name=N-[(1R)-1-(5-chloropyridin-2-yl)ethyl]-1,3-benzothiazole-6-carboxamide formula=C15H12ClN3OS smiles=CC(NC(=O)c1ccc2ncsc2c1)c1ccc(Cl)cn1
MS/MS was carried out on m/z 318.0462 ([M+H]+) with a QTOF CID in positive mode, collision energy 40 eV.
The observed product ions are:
162.0013 / 100%, 134.0062 / 33%, 140.0266 / 20%, 136.0215 / 2%
CCS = 173.4
